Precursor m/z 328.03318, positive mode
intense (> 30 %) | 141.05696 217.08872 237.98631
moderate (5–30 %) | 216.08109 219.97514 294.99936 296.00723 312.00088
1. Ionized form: [M+H]+
2. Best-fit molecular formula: C17H14BrNO
3. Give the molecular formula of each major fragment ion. 312.00088 C16H11BrNO+, 296.00723 C16H11BrN+, 294.99936 C16H10BrN+, 237.98631 C10H9BrNO+, 219.97514 C10H7BrN+, 217.08872 C16H11N+, 216.08109 C16H10N+, 141.05696 C10H7N+
4. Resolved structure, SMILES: COc1nc2cc(Br)ccc2cc1Cc1ccccc1
5. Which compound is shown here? 3-benzyl-7-bromo-2-methoxyquinoline
6. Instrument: Orbitrap ID-X
7. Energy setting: 60% (normalized)
